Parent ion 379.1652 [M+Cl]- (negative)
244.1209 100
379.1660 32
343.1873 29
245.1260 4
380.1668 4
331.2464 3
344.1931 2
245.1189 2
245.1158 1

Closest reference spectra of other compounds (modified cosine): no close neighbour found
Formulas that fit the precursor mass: C17H24N6O2 (-0.8 ppm), C25H25F (+5.1 ppm), C16H29ClN4O2 (-6.1 ppm); 36 CHNOPSFCl formulas within 10 ppm
Anyone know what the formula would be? C17H24N6O2
Fragment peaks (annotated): 343.1873 C17H23N6O2-, 244.1209 C12H14N5O-
In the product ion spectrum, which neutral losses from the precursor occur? ClH (hydrogen chloride) to 343.1873
In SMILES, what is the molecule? CC(C)(C)NC(=O)N1CCC(NC(=O)c2ccc3nncn3c2)CC1
MS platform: Bruker timsTOF Pro 2
Which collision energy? 20 eV
CCS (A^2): 192.1
